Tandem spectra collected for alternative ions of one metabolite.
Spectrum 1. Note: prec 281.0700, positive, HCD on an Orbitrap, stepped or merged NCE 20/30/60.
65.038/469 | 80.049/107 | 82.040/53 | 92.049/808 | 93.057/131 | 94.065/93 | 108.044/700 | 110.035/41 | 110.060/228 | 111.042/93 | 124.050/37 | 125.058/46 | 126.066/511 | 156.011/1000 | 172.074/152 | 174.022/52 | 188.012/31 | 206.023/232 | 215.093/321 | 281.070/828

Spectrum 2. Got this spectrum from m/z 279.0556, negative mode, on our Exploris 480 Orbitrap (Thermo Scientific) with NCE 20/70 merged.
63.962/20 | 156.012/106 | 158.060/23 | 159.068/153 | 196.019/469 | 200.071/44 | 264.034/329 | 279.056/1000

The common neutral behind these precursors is 280.0627 from 281.0700 as [M+H]+, 280.0629 from 279.0556 as [M-H]-.
- Chemical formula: C11H12N4O3S
- Major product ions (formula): from the [M+H]+ precursor, 156.011 C6H6NO2S+, 126.066 C5H8N3O+, 111.042 C4H5N3O+, 93.057 C6H7N+, 92.049 C6H6N+
- Proposed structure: COc1cnc(NS(=O)(=O)c2ccc(N)cc2)nc1
- Identify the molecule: sulfameter
